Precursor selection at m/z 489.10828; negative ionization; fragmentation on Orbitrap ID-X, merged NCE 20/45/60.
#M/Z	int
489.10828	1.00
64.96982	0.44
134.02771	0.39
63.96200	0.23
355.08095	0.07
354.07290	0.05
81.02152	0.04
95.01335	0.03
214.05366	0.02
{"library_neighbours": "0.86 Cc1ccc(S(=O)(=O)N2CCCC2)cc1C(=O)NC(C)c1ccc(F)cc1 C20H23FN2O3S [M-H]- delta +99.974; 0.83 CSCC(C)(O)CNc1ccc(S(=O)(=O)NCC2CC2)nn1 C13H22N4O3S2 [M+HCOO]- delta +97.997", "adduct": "[M-H]-", "candidate_formulas": "C14H23Cl2F3N10S (-0.3 ppm), C14H25F3O15 (+2.0 ppm), C24H21F3N2O4S (-3.8 ppm), C13H20ClF4N10O2P (+4.6 ppm); 245 CHNOPSFCl formulas within 5 ppm", "formula": "C24H21F3N2O4S", "fragments": "134.02771 C4H8NO2S-; 64.96982 HO2S-; 63.96200 O2S-", "smiles": "O=C(Cn1cc(S(=O)(=O)N2CCCC2)ccc1=O)c1ccc(-c2cccc(C(F)(F)F)c2)cc1", "name": "TBOPP"}
